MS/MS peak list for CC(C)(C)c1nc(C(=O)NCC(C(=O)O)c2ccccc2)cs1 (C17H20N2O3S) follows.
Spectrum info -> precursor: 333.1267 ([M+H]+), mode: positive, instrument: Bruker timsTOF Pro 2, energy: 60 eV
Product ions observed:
above 30% of base peak	103.055 [C8H7+], 168.048 [C8H10NOS+]
5-30%	77.039 [C6H5+], 83.991 [C3H2NS+], 111.985 [C4H2NOS+]
below 5%	140.053 [C7H10NS+], 186.058
